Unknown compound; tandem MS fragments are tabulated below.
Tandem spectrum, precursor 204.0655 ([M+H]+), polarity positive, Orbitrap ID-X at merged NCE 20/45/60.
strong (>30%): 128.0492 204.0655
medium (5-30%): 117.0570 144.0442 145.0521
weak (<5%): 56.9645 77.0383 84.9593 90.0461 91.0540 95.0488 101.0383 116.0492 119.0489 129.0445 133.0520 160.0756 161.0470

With [M+H]+ as the ion type, we get M = 204.0655 - 1.0073 = 203.0582.
Mass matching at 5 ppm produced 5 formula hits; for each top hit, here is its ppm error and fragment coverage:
C11H9NO3 -0.1 ppm, 94%
C9H11F2NS +1.0 ppm, 25%
C6H10ClN5O +4.1 ppm, 4%
C6H12F3NOS -4.7 ppm, 0%
C5H10N5O2P +5.0 ppm, 86%
C11H9NO3 is favoured by the fragmentation data (-0.1 ppm; RDBE 8).
Fragments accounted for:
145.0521 C9H7NO+, loss of C2H3O2
144.0442 C9H6NO+, loss of C2H4O2
128.0492 C9H6N+, loss of C2H4O3
117.0570 C8H7N+, loss of C3H3O3
Parts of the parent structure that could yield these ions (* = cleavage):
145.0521 *Oc1cnc2ccccc2c1*
144.0442 *Oc1cnc2ccccc2c1*
128.0492 *c1cnc2ccccc2c1*
Structure: COc1cnc2ccccc2c1C(=O)O (C11H9NO3).
